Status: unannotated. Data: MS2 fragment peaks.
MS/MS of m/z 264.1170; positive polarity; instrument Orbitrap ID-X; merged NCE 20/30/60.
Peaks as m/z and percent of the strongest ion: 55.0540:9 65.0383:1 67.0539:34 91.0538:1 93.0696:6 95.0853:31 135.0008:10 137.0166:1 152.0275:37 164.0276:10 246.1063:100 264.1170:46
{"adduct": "[M+H]+", "formula": "C13H17N3OS", "smiles": "OC1(CNc2ncnc3sccc23)CCCCC1"}
